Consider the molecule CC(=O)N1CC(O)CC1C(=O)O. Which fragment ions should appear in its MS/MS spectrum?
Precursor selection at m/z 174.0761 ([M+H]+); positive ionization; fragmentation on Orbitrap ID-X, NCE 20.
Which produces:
MAJOR, > 30 % | 128.0704 [C6H10NO2+]; 86.0598 [C4H8NO+]
MODERATE, 5–30 % | 132.0654 [C5H10NO3+]
MINOR, ≤ 5 % | 174.0760 [C7H12NO4+]; 68.0493 [C4H6N+]
